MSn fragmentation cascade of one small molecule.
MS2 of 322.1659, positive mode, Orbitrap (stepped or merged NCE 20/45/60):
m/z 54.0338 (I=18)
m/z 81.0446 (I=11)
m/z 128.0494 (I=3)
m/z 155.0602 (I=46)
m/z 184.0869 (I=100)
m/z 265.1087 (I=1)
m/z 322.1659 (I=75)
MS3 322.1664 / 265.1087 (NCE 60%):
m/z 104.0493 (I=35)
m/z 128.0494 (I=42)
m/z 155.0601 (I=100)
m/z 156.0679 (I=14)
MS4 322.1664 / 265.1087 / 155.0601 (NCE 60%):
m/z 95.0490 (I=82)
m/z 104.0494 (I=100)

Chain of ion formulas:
C18H20N5O+, minus C3H7N gives C15H13N4O+, minus C5H6N2O gives C10H7N2+
What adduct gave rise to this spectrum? [M+H]+
Formula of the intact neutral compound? C18H19N5O
Molecular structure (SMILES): COC1(c2ccnn2C)CN(c2ccnc(-c3ccccc3)n2)C1
